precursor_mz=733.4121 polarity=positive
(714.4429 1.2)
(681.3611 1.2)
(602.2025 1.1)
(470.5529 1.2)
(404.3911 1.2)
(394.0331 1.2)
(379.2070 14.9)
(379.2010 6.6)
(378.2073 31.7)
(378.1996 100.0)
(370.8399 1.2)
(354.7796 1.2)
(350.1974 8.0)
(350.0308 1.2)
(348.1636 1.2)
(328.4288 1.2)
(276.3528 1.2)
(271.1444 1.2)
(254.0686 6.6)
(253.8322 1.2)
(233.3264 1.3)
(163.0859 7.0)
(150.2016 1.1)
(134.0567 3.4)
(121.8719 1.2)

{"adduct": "[2M+Na]+", "neutral_mass": "355.2121", "formula": "C18H25N7O", "fragments": "378.1996 C18H25N7NaO+, 134.0567 C6H9NNaO+", "smiles": "CCn1nnc(C)c1C(=O)N1CC(c2nc(C3CC3)n[nH]2)C(C2CC2)C1", "instrument": "Bruker timsTOF Pro 2", "collision_energy": "20/40/60 eV combined", "ccs": "274.9"}
